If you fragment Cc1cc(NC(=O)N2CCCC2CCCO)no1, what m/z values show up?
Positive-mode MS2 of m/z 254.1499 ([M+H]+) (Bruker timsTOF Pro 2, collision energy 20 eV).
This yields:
Big peaks [over 30%]: 125.0352 [C5H5N2O2+]	130.1232 [C7H16NO+]. Mid-size peaks [5 to 30%]: 99.0561 [C4H7N2O+]	113.0967 [C7H13O+]	114.0556 [C5H8NO2+]	138.0919 [C8H12NO+]	156.1025 [C8H14NO2+]. Small peaks [up to 5%]: 95.0865 [C7H11+]	112.1127 [C7H14N+]	254.1501 [C12H20N3O3+].
